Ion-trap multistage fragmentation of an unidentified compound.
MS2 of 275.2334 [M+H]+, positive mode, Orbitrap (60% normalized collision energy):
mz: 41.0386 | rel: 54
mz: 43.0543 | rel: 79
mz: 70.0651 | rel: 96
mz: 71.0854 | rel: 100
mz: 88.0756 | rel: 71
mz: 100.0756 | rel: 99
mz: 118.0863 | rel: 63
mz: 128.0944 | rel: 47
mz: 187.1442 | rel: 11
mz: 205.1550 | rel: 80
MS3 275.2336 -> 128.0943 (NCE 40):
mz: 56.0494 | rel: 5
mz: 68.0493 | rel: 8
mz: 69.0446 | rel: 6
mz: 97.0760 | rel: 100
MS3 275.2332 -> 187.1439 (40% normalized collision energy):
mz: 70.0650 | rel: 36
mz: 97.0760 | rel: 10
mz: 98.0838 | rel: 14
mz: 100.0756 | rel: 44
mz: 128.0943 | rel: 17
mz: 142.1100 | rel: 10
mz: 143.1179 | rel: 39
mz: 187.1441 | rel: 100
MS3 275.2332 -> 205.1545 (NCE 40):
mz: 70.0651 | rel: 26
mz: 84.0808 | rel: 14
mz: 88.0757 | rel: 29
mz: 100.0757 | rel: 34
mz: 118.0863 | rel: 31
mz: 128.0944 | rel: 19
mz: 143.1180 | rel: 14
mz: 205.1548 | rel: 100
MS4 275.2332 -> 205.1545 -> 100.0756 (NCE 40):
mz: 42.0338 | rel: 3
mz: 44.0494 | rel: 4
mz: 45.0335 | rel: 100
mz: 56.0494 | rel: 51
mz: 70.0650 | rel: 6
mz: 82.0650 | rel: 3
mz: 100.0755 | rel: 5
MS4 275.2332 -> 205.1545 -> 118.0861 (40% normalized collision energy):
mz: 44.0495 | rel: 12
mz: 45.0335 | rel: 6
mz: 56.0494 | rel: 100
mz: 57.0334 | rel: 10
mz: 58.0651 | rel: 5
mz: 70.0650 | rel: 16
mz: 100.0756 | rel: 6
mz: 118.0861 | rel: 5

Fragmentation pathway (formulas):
C14H31N2O3+ -(C8H19O2)-> C6H12N2O+
C14H31N2O3+ -(C5H12O)-> C9H19N2O2+
C14H31N2O3+ -(C5H10)-> C9H21N2O3+ -(C4H11NO2)-> C5H10NO+
C14H31N2O3+ -(C5H10)-> C9H21N2O3+ -(C4H9NO)-> C5H12NO2+
FORMULA: C14H30N2O3
SMILES: CCC(C)(C)OCC(O)CN1CCN(CCO)CC1
